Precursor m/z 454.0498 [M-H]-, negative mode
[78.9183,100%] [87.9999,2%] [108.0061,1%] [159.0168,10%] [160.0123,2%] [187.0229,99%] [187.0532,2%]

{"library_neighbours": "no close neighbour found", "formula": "C18H17BrF3N5O", "fragments": "187.0229 C6H2F3N4-, 78.9183 Br-", "smiles": "FC(F)(F)c1nnc2ccc(NCC3(c4cccc(Br)c4)CCOCC3)nn12", "instrument": "Orbitrap ID-X", "collision_energy": "NCE 60"}
